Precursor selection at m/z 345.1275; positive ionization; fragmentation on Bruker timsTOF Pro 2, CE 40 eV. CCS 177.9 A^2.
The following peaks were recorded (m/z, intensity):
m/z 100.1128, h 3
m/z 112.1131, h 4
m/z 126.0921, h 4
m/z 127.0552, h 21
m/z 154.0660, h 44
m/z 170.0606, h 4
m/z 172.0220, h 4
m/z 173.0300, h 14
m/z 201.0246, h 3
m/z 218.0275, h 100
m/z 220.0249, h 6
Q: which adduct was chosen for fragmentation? [M+H]+. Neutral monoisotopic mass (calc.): 344.1195. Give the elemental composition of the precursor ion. C18H21N2O3S+. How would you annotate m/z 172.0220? C10H6NS+. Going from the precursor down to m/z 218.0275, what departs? C7H13NO. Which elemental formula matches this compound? C18H20N2O3S. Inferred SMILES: CC1CCCN(C(=O)CN2c3cccc4cccc(c34)S2(=O)=O)C1.
